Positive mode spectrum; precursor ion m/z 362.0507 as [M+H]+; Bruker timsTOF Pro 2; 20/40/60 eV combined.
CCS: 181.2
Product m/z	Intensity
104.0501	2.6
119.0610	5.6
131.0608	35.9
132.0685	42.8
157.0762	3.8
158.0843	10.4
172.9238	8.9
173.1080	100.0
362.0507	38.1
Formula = C16H16BrN3O2
Name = N-[1-(1H-1,3-benzodiazol-2-yl)butyl]-5-bromofuran-2-carboxamide
Smiles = CCCC(NC(=O)c1ccc(Br)o1)c1nc2ccccc2[nH]1
